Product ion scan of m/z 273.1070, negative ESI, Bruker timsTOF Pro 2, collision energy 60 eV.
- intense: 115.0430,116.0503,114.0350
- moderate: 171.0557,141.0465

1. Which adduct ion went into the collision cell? [M-H]-
2. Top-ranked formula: C15H18N2OS
3. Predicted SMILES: CC1SCCN(C(=O)c2ccc3cc[nH]c3c2)C1C
